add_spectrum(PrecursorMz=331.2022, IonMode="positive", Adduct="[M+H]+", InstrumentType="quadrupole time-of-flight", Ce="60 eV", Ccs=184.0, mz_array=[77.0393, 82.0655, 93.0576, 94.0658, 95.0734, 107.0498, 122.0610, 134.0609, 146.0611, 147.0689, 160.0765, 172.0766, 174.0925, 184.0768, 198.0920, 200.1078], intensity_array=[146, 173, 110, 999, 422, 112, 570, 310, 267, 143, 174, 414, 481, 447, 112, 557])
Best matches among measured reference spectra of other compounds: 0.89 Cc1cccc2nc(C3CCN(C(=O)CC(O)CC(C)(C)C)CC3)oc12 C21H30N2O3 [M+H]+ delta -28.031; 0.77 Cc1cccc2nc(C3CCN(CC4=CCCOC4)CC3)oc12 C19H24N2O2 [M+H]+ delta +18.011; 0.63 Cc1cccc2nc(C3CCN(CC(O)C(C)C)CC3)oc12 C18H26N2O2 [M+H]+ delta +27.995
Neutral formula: C19H26N2O3
Marker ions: 77.0393 = phenyl
Double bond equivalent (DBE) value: 8
Please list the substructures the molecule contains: amide; alcohol; benzene ring; piperidine
Please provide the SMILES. Cc1cccc2nc(C3CCN(C(=O)CC(O)C(C)C)CC3)oc12
